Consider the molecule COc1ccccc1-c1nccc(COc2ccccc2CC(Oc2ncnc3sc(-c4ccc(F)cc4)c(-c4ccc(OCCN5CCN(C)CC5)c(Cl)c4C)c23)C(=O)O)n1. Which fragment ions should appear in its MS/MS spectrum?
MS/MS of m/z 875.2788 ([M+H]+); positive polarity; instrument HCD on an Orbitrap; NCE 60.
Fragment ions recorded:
56.049 12, 58.065 75, 70.065 100,
84.081 83, 98.084 31, 100.099 17,
101.107 9, 112.099 7, 113.107 8,
127.123 62, 172.076 14, 181.076 10,
182.084 25, 185.071 6, 199.087 10,
200.095 76
